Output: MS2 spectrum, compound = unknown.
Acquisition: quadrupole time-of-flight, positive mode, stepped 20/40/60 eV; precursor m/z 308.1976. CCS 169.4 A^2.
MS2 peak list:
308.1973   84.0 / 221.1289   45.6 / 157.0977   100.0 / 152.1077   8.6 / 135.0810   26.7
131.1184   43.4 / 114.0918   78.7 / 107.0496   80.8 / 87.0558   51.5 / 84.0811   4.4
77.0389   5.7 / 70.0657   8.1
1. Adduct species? [M+H]+
2. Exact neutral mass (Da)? 307.1896
3. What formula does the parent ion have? C16H26N3O3+
4. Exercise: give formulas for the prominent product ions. 221.1289 C12H17N2O2+, 157.0977 C7H13N2O2+, 152.1077 C9H14NO+, 135.0810 C9H11O+, 131.1184 C6H15N2O+, 114.0918 C6H12NO+, 107.0496 C7H7O+, 87.0558 C3H7N2O+
5. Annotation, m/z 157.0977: C7H13N2O2+
6. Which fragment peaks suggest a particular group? 107.0496 = hydroxybenzyl; 77.0389 = phenyl
7. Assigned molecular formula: C16H25N3O3
8. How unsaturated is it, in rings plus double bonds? 6
9. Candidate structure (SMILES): CC(Cc1ccc(O)cc1)NC(=O)NCCN1CCOCC1
10. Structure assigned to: 3-[1-(4-hydroxyphenyl)propan-2-yl]-1-[2-(morpholin-4-yl)ethyl]urea
